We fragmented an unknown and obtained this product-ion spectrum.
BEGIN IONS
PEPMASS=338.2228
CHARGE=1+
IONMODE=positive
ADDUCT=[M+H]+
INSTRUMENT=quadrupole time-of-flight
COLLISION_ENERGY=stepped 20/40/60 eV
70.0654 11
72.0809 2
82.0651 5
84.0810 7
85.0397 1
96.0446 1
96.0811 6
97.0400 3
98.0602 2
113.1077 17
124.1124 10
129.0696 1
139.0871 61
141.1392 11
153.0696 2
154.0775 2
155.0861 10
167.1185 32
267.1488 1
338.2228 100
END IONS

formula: C21H27N3O
smiles: O=C(NCCc1cccc2ccccc12)N1CCC(N2CCCC2)C1
